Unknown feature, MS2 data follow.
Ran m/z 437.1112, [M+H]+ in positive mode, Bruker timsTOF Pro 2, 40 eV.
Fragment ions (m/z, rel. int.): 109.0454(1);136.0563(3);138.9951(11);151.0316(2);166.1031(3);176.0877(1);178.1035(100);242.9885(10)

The [M+H]+ assignment implies a neutral mass of 437.1112 - 1.0073 = 436.1039 Da.
Formula: C21H22ClFN2O3S, +3.6 ppm, RDBE 11 (one of 297 candidates at 10 ppm).
Assigned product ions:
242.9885 C10H8ClO3S+, loss of C11H15FN2
178.1035 C11H13FN+, loss of C10H10ClNO3S
166.1031 C10H13FN+, loss of C11H10ClNO3S
136.0563 C8H7FN+, loss of C13H16ClNO3S
Pretty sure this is N(Cc1c(F)cccc1N1CCCC1)C(=O)C1(S(=O)(=O)c2ccc(Cl)cc2)CC1 - formula checks out as C21H22ClFN2O3S.
